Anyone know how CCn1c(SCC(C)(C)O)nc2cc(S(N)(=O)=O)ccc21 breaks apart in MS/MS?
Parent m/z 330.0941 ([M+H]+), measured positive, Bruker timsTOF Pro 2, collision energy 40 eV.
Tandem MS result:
Strong: 228.998 230.006 [C7H8N3O2S2+] 256.022 [C9H10N3O2S2+] 257.029 258.037 [C9H12N3O2S2+] 312.085 [C13H18N3O2S2+]
Medium: 150.025 177.049 [C9H9N2S+] 178.056 [C9H10N2S+] 232.104
Weak: 149.017 198.034 [C7H8N3O2S+]
